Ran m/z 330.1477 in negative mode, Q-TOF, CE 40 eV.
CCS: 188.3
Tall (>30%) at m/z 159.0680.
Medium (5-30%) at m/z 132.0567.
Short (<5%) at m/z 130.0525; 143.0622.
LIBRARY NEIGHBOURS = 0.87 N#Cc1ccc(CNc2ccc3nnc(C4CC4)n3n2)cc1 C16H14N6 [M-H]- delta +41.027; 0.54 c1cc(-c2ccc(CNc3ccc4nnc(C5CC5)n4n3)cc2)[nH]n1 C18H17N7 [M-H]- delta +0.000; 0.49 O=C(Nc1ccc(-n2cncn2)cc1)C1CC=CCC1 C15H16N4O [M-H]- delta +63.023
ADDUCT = [M-H]-
FORMULA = C18H17N7
SMILES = n1c(NCc2ccc(-n3cccn3)cc2)ccc2nnc(C3CC3)n12
